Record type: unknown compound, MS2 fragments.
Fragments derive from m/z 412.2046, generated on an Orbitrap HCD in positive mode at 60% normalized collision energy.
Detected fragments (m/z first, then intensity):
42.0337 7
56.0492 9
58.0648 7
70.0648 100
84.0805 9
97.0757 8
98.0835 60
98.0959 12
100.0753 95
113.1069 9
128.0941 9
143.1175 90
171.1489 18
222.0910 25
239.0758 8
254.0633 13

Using [M+H]+, the arithmetic 412.2046 - 1.0073 gives 411.1973 Da for M.
With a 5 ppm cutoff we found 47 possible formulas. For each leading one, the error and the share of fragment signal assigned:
C17H32Cl2FN5O +1.3 ppm, 100%
C23H29N3O2S -1.8 ppm, 100%
C15H28ClF2N7O2 +3.0 ppm, 100%
C14H28F2N7O3P +3.4 ppm, 100%
Fragment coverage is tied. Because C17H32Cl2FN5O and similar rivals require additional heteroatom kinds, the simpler C23H29N3O2S is chosen (-1.8 ppm; RDBE 11).
Interpretation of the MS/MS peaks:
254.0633 C15H12NOS+, loss of C8H18N2O
222.0910 C15H12NO+, loss of C8H18N2OS
171.1489 C9H19N2O+, loss of C14H11NOS
143.1175 C7H15N2O+, loss of C16H15NOS
100.0753 C5H10NO+, loss of C18H20N2OS
98.0959 C6H12N+, loss of C17H18N2O2S
98.0835 C5H10N2+, loss of C18H20NO2S
70.0648 C4H8N+, loss of C19H22N2O2S
56.0492 C3H6N+, loss of C20H24N2O2S
Structure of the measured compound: Acetophenazine, C23H29N3O2S, CC(=O)c1ccc2c(c1)N(CCCN1CCN(CCO)CC1)c1ccccc1S2.
Which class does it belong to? Benzothiazines / Phenothiazines
